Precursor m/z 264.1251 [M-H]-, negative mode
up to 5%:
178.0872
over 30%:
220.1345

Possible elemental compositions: C7H16F5N5 (-0.8 ppm), C14H19NO4 (+3.7 ppm), C12H21F2NOS (+4.5 ppm), C11H23NO4S (-9.1 ppm), C7H16FN7O3 (+9.5 ppm); 14 CHNOPSFCl formulas within 10 ppm
Which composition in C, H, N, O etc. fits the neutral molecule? C14H19NO4
Fragment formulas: 220.1345 C13H18NO2-
Identify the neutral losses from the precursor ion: CO2 (carbon dioxide) to 220.1345
Resolved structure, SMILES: CC1CC1CN(C(=O)c1cc(C(=O)O)co1)C(C)C
Which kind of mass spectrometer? Bruker timsTOF Pro 2
Energy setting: 20 eV
Collision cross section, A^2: 174.1
